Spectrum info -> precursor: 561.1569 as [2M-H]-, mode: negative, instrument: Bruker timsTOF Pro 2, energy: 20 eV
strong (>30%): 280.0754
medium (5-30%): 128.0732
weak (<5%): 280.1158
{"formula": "C14H16ClNO3", "smiles": "O=C(O)C1CCN(C(=O)Cc2cccc(Cl)c2)CC1"}
